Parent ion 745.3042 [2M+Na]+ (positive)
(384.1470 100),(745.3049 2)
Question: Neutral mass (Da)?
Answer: 361.1572
Question: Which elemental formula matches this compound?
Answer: C17H23N5O2S
Question: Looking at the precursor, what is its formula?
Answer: C34H46N10NaO4S2+
Question: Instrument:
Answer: Bruker timsTOF Pro 2
Question: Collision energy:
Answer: 20 eV
Question: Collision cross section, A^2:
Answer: 271.0
